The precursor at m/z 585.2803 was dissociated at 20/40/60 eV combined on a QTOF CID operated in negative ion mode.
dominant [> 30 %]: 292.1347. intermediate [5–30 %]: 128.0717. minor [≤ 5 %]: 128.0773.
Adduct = [2M-H]-
Neutral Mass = 293.1427
Formula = C16H20FNO3
Name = 1-[3-(2-fluorophenyl)butanoyl]piperidine-2-carboxylic acid
Smiles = c1(F)ccccc1C(C)CC(=O)N1CCCCC1C(=O)O
